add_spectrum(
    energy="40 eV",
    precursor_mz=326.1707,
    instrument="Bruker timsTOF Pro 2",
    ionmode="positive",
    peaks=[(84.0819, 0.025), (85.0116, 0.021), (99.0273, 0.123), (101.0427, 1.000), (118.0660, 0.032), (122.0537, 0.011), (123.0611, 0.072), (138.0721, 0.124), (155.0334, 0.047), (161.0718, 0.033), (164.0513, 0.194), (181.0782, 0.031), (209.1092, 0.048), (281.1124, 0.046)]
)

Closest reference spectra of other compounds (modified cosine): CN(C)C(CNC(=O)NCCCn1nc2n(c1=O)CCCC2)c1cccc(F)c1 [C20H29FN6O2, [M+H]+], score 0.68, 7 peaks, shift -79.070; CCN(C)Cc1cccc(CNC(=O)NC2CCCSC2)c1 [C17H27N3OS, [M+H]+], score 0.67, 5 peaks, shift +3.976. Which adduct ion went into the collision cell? [M+H]+. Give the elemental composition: C16H24FN3OS. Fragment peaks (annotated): 281.1124 C14H18FN2OS+; 209.1092 C11H14FN2O+; 181.0782 C9H10FN2O+; 164.0513 C9H7FNO+; 161.0718 C9H9N2O+; 138.0721 C8H9FN+; 123.0611 C8H8F+; 101.0427 C5H9S+. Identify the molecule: 3-({3-[(dimethylamino)methyl]-4-fluorophenyl}methyl)-1-(thian-3-yl)urea. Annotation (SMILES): CN(C)Cc1cc(CNC(=O)NC2CCCSC2)ccc1F.
